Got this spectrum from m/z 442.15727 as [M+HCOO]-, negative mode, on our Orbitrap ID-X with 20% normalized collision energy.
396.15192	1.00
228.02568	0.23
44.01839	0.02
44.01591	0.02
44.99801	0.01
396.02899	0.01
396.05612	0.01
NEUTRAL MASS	397.1589
FORMULA	C17H21F6N3O
PRECURSOR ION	C18H22F6N3O3-
FRAGMENTS	396.15192 C17H20F6N3O-
GROUPS	tertiary amine, urea, benzene ring, trifluoromethyl
SMILES	C(F)(F)(F)c1cc(NC(=O)NC2CCCCC2N(C)C)cc(C(F)(F)F)c1
